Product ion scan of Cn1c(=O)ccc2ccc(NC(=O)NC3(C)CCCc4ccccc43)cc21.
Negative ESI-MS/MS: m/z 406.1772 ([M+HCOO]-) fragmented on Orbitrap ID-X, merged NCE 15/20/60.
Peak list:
Mass: 44.998 158.049 173.072 360.171
norm. int.: 2 13 100 62
ion: - [C9H6N2O-] [C10H9N2O-] [C22H22N3O2-]
